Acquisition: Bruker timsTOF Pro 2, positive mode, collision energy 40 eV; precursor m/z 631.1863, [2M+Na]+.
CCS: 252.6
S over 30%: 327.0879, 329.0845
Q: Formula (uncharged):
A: C16H17ClN2O2
Q: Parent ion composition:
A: C32H34Cl2N4NaO4+
